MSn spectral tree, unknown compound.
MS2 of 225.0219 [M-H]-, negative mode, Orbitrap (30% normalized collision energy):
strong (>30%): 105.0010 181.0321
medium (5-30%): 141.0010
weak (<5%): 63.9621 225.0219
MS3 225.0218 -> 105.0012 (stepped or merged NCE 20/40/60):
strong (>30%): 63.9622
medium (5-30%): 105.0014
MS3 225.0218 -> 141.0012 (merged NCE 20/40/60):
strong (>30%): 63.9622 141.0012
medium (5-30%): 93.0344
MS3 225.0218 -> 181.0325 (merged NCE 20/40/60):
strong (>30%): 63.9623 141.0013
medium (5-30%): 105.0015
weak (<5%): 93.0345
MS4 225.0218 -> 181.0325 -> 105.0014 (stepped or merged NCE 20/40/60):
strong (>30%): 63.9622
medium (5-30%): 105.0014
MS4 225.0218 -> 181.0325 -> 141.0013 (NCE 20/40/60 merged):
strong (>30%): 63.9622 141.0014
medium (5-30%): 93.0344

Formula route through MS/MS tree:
C10H9O4S- -(C7H4O2)-> C3H5O2S-
C10H9O4S- -(C4H4O2)-> C6H5O2S-
C10H9O4S- -(CO2)-> C9H9O2S- -(C6H4)-> C3H5O2S-
C10H9O4S- -(CO2)-> C9H9O2S- -(C3H4)-> C6H5O2S-
formula	C10H10O4S
smiles	O=C(O)c1ccc(S(=O)(=O)C2CC2)cc1
